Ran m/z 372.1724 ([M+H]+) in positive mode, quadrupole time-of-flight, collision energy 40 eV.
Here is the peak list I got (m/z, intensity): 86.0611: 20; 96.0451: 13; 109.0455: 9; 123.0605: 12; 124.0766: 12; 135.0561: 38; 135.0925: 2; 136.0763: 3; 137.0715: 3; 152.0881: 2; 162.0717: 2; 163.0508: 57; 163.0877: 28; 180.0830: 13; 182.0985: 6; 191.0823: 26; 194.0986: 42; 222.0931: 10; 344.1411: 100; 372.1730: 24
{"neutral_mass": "371.1645", "precursor_ion": "C20H23FN3O3+", "formula": "C20H22FN3O3", "smiles": "C1(c2cc(=O)n(CC(=O)N3CCOC(c4ccc(F)cc4)C3)cn2)CCC1"}
